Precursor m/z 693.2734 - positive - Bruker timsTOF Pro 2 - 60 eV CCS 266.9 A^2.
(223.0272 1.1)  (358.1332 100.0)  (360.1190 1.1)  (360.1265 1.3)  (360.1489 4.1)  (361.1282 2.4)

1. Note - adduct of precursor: [2M+Na]+
2. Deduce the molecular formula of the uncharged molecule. C15H21N5O2S
3. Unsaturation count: 8
4. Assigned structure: n1cscc1-c1nnc(C(=O)N2CCN(C)C(C(C)(C)C)C2)o1
